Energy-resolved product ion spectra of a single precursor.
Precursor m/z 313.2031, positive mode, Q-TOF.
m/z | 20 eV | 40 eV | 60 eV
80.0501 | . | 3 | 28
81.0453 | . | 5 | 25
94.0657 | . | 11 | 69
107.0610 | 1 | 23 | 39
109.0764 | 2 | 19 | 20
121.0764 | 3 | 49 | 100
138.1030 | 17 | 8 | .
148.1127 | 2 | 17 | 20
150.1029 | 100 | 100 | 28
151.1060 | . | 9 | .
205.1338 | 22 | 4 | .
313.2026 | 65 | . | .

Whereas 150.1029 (C8H12N3+) is the most intense fragment under gentle conditions, 121.0764 (C7H9N2+) prevails under harsh ones.
1. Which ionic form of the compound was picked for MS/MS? [M+H]+
2. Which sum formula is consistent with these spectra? C18H24N4O
3. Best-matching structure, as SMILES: Cc1cc(C)c(NC(=O)CN2Cc3c[nH]nc3C(C)C2)c(C)c1
